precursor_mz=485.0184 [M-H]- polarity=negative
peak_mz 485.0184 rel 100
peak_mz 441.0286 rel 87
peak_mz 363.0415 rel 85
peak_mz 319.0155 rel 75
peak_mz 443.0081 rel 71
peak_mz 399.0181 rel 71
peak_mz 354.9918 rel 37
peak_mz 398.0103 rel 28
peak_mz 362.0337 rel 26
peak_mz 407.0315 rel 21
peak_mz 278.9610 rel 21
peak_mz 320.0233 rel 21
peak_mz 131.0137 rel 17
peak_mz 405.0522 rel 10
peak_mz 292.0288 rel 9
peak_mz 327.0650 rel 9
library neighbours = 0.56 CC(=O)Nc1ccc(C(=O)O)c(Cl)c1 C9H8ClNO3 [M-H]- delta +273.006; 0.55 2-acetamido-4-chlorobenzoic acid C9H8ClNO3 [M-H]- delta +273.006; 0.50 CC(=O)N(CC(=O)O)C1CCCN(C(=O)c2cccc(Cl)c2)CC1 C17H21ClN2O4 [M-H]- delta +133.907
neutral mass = 486.0273
candidate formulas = C13H17Cl2F5N6S2 (+0.7 ppm), C20H12Cl2N6O5 (+2.2 ppm), C15H12ClFN8O6S (-3.4 ppm), C24H16Cl2O7 (-3.4 ppm), C22H16FN2O4PS2 (-3.4 ppm); 272 CHNOPSFCl formulas within 5 ppm
formula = C24H16Cl2O7
fragments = 443.0081 C22H13Cl2O6-, 441.0286 C23H15Cl2O5-, 407.0315 C22H12ClO6-, 399.0181 C21H13Cl2O4-, 398.0103 C21H12Cl2O4-, 363.0415 C21H12ClO4-, 362.0337 C21H11ClO4-, 354.9918 C19H9Cl2O3-
class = Benzopyrans / 1-benzopyrans
smiles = O(C(C)=O)c1cc2c(cc1Cl)C(c1ccccc1C(=O)O)c1cc(Cl)c(OC(C)=O)cc1O2
instrument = Orbitrap ID-X, MSn scans merged into one pseudo-MS2
collision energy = stepped or merged NCE 20/30/40/60
